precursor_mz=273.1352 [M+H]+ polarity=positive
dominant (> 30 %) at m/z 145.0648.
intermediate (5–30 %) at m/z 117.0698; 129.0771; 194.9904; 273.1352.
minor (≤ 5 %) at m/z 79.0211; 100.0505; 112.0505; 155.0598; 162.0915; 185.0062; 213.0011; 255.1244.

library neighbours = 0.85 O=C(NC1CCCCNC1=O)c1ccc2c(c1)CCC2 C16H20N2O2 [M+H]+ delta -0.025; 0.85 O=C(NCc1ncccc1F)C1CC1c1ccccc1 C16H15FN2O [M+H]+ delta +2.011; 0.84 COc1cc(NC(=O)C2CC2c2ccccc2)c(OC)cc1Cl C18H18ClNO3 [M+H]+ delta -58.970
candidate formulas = C9H19F3N4S (-1.2 ppm), C14H16N4O2 (+2.2 ppm), C11H20ClF3N2 (+4.5 ppm); 10 CHNOPSFCl formulas within 5 ppm
formula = C14H16N4O2
fragments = 145.0648 C10H9O+; 129.0771 C4H9N4O+; 117.0698 C9H9+; 112.0505 C4H6N3O+
smiles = c1cccc(C2CC2C(=O)NCCc2n[nH]c(=O)[nH]2)c1
instrument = Orbitrap ID-X
collision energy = 20% (normalized)
